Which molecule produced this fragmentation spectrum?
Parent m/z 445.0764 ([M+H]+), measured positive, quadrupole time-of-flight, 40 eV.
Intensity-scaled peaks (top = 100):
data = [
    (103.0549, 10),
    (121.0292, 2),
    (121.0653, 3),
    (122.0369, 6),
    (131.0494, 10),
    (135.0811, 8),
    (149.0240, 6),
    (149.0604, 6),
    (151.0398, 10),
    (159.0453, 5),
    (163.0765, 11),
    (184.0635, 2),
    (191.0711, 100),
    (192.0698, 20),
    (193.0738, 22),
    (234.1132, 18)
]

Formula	C21H21BrN2O4
Smiles	C=CCOc1ccc(C(=O)N2CCNC(=O)C2c2ccc(Br)cc2)cc1OC
